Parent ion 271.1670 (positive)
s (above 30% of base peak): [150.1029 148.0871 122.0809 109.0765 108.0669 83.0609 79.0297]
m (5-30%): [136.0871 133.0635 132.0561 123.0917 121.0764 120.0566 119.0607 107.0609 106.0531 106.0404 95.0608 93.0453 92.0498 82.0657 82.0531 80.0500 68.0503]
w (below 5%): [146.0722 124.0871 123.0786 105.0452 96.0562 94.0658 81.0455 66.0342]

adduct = [M+H]+
formula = C14H18N6
precursor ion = C14H19N6+
groups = piperazine, pyrimidine
smiles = Cc1cc(N2CCN(c3cnccn3)CC2)nc(C)n1
name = 2,4-dimethyl-6-[4-(pyrazin-2-yl)piperazin-1-yl]pyrimidine
instrument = Bruker timsTOF Pro 2
collision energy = 60 eV
ccs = 168.4
